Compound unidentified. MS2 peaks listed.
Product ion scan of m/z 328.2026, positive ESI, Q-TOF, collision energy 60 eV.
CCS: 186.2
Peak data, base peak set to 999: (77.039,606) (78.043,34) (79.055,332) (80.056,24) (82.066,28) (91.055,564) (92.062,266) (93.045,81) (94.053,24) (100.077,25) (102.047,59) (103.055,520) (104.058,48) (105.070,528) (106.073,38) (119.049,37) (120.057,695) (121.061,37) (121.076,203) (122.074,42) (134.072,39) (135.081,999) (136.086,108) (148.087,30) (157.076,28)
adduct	[M+H]+
formula	C19H25N3O2
smiles	COc1cc(CNc2cccnc2N2CCC(O)CC2)ccc1C
